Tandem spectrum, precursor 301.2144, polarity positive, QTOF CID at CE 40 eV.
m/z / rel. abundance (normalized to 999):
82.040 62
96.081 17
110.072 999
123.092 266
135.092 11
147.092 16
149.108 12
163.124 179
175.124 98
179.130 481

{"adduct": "[M+H]+", "fragments": "179.130 C9H15N4+; 175.124 C11H15N2+; 163.124 C10H15N2+; 123.092 C7H11N2+; 110.072 C5H8N3+; 82.040 C3H4N3+", "formula": "C16H24N6", "smiles": "CCn1cc(CN2CCCC2c2nc3c([nH]2)CCCC3)nn1", "name": "2-{1-[(1-ethyl-1H-1,2,3-triazol-4-yl)methyl]pyrrolidin-2-yl}-4,5,6,7-tetrahydro-1H-1,3-benzodiazole"}
